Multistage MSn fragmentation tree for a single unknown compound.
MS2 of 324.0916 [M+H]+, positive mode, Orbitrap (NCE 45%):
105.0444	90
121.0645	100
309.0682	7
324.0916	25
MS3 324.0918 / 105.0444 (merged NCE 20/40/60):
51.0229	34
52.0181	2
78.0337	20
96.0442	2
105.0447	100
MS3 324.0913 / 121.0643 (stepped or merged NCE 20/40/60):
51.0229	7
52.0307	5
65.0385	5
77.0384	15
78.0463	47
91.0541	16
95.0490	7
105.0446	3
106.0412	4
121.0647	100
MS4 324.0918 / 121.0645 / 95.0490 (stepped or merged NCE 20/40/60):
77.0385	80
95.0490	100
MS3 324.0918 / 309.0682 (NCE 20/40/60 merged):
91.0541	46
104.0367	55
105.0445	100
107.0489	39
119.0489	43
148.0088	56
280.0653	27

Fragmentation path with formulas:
C16H14N5OS+, minus C8H5N5S gives C8H9O+, minus C2H2 gives C6H7O+
C16H14N5OS+, minus CH3 gives C15H11N5OS+
FORMULA	C16H13N5OS
SMILES	COc1ccc(Cc2nn3c(-c4cccnc4)nnc3s2)cc1
